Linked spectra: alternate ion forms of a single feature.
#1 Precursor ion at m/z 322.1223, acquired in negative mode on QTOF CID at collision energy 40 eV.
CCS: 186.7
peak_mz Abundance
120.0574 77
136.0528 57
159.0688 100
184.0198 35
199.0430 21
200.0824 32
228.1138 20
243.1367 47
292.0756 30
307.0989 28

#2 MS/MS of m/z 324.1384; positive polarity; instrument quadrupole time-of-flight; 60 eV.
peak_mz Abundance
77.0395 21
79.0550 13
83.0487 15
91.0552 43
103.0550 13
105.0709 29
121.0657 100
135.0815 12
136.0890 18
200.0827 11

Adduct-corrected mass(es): 323.1296 from 322.1223 as [M-H]-; 323.1311 from 324.1384 as [M+H]+.
Q: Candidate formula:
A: C15H21N3O3S
Q: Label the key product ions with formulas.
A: from the [M+H]+ precursor, 121.0657 C8H9O+; 105.0709 C8H9+; 103.0550 C8H7+; 91.0552 C7H7+; 77.0395 C6H5+
Q: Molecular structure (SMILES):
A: COc1ccc(S(=O)(=O)Nc2ccnn2C(C)C)c(C)c1C
